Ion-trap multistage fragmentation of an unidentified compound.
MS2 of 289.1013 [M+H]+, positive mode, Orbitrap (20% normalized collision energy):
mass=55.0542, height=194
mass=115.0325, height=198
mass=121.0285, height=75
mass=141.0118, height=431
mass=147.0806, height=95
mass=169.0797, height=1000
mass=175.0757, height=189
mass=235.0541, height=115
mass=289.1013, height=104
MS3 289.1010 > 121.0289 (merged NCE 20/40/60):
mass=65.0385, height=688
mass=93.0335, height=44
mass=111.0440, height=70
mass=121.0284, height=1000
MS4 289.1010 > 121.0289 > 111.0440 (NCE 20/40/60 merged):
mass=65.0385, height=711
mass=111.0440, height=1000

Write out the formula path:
C15H17N2O2S+ -(C8H12N2S)-> C7H5O2+
Formula: C15H16N2O2S
Connectivity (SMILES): Cc1cnc(NC(=O)c2ccccc2OCC2CC2)s1
